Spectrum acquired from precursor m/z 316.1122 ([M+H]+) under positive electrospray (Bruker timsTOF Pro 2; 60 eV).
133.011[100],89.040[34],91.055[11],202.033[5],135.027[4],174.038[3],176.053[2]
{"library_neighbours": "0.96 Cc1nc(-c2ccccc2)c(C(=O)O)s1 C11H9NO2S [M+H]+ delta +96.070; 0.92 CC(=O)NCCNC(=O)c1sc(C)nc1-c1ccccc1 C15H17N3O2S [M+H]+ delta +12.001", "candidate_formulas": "C12H20ClF2NO4 (+0.1 ppm), C8H19ClFN7OS (+1.5 ppm), C14H11F2N7 (+1.7 ppm), C16H17N3O2S (+2.5 ppm), C18H15F2NO2 (-6.9 ppm); 49 CHNOPSFCl formulas within 10 ppm", "formula": "C16H17N3O2S", "groups": "amide; lactam; benzene ring; thiazole", "smiles": "Cc1nc(-c2ccccc2)c(C(=O)NC2CCN(C)C2=O)s1"}
